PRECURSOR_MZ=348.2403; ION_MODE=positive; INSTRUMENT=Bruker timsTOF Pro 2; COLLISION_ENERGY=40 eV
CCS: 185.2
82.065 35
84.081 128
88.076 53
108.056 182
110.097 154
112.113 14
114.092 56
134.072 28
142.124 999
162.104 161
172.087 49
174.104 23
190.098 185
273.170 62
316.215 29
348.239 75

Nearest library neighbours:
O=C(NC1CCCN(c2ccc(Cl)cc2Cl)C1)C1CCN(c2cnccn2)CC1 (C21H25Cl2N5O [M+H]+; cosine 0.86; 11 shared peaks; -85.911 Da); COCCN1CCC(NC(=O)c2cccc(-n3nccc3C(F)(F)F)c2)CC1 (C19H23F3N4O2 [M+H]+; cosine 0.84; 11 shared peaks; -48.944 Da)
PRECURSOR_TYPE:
[M+H]+
Formula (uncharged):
C18H29N5O2
Which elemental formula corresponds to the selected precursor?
C18H30N5O2+
Suggested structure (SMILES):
C(=O)(NC1CCCN(CCOC)C1)C1CCN(c2cnccn2)CC1
